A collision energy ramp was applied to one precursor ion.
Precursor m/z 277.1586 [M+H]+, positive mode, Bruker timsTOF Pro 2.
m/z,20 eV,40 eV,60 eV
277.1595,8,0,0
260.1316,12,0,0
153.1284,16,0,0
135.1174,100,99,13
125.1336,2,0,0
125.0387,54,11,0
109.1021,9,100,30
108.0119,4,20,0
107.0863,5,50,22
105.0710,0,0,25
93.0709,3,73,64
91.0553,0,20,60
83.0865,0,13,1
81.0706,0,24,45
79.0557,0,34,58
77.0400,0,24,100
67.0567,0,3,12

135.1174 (C10H15+) is most intense at low collision energy but is overtaken by 77.0400 (C6H5+) at high collision energy.
formula: C12H24N2O3S
smiles: CC(CC(=O)NCCS(N)(=O)=O)C1CCCCC1
name: 3-cyclohexyl-N-(2-sulfamoylethyl)butanamide
